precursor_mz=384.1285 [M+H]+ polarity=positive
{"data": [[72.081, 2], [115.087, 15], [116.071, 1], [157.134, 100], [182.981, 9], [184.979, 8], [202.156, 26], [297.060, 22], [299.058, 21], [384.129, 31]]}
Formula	C17H26BrN3O2
Name	N-[1-(4-bromophenyl)ethyl]-2-[ethyl({[(propan-2-yl)carbamoyl]methyl})amino]acetamide
Smiles	CCN(CC(=O)NC(C)C)CC(=O)NC(C)c1ccc(Br)cc1
Instrument	Bruker timsTOF Pro 2
Collision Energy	20 eV
Ccs	191.3
